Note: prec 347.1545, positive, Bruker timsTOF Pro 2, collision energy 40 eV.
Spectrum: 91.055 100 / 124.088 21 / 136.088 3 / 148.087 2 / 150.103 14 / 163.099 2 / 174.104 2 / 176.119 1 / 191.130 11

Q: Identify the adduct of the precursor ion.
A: [M+H]+
Q: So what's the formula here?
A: C17H22N4O2S
Q: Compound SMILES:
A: c1cccc(CS(=O)(=O)N2CCN(c3ncc(C)c(C)n3)CC2)c1
